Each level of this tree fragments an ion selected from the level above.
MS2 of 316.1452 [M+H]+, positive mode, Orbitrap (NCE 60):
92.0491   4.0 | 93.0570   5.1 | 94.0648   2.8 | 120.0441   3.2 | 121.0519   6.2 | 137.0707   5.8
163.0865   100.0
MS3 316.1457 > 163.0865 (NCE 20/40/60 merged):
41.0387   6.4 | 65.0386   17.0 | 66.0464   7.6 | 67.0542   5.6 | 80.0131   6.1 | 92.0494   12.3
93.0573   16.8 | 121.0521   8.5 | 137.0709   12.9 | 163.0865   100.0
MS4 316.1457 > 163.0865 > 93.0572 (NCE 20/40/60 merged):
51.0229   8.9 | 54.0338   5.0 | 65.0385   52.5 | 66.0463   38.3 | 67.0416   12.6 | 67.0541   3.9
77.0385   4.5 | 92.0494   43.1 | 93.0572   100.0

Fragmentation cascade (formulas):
C17H19FN3O2+ -(C8H8FNO)-> C9H11N2O+
formula: C17H18FN3O2
smiles: CC(C(=O)NCc1ccccc1F)n1nc(C2CC2)ccc1=O
